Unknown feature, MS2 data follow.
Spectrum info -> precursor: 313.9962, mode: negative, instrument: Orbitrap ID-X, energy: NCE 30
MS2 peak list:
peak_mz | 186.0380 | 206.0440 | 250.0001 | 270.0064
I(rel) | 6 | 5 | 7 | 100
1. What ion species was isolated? [M-H]-
2. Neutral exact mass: 315.0035
3. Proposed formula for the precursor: C12H9FNO4S2-
4. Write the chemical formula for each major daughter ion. 270.0064 C11H9FNO2S2-; 250.0001 C11H8NO2S2-
5. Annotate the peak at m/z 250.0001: C11H8NO2S2-
6. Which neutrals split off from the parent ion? CO2 (carbon dioxide) to 270.0064
7. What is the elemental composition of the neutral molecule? C12H10FNO4S2
8. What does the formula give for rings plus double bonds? 8
9. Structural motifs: carboxylic acid; aniline nitrogen; sulfonamide; benzene ring; thiophene; aryl fluoride
10. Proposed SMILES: Cc1ccc(F)c(NS(=O)(=O)c2ccsc2)c1C(=O)O
